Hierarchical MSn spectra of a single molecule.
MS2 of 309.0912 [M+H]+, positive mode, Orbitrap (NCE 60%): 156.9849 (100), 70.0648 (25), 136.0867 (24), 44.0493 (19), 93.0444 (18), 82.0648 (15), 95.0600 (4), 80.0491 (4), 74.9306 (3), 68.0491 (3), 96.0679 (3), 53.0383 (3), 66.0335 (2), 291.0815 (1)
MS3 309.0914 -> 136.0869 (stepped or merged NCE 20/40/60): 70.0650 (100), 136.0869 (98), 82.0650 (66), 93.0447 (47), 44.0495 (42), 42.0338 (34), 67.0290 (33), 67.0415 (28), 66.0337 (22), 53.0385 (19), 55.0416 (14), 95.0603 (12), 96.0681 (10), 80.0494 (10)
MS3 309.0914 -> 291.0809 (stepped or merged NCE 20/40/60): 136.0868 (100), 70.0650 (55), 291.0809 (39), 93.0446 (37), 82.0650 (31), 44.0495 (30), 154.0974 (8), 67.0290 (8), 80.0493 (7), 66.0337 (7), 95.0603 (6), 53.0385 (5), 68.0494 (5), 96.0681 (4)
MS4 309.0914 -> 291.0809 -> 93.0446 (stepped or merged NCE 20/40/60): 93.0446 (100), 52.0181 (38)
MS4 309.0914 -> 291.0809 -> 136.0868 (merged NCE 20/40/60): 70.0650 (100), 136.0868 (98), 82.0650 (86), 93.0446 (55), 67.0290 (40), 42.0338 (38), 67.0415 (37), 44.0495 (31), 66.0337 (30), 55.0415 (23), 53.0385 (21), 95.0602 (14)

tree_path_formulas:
C14H15ClFN4O+ -(C7H5ClFNO)-> C7H10N3+
C14H15ClFN4O+ -(H2O)-> C14H13ClFN4+ -(C9H8ClFN2)-> C5H5N2+
C14H15ClFN4O+ -(H2O)-> C14H13ClFN4+ -(C7H3ClFN)-> C7H10N3+
Question: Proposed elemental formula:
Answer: C14H14ClFN4O
Question: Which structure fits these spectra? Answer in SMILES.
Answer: CN(C)c1ccnc(CNC(=O)c2c(F)cccc2Cl)n1
